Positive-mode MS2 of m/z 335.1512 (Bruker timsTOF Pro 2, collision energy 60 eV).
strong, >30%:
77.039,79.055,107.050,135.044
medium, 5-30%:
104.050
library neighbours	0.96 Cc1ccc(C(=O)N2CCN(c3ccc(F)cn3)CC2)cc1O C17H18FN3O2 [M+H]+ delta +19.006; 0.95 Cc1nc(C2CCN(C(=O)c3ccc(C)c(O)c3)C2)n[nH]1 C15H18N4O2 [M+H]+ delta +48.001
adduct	[M+H]+
candidate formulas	C19H18N4O2 (+2.8 ppm), C13H25F3O4S (+4.1 ppm), C14H26F4S2 (+8.1 ppm), C12H23N4O5P (+9.9 ppm); 55 CHNOPSFCl formulas within 10 ppm
formula	C19H18N4O2
fragments	135.044 C8H7O2+; 107.050 C7H7O+; 104.050 C7H6N+; 79.055 C6H7+; 77.039 C6H5+
name	2-methyl-5-{3-phenyl-5H,6H,7H,8H-[1,2,4]triazolo[4,3-a]pyrazine-7-carbonyl}phenol
smiles	Cc1ccc(C(=O)N2CCn3c(nnc3-c3ccccc3)C2)cc1O
